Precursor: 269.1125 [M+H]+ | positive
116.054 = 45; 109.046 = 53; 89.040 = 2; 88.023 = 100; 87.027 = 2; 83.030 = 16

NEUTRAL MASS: 268.1046
CANDIDATE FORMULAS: C13H17FN2OS (+2.5 ppm), C16H16N2S (+6.7 ppm), C8H12N8O3 (+7.4 ppm), C13H12N6O (-7.6 ppm), C11H21ClO5 (-9.4 ppm); 24 CHNOPSFCl formulas within 10 ppm
FORMULA: C13H17FN2OS
FRAGMENTS: 116.054 C5H10NS+, 109.046 C7H6F+, 88.023 C3H6NS+
SMILES: O=C(CN1CCSCC1)NCc1ccc(F)cc1
NAME: N-[(4-fluorophenyl)methyl]-2-(thiomorpholin-4-yl)acetamide
INSTRUMENT: Bruker timsTOF Pro 2
COLLISION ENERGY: 60 eV
CCS: 166.8
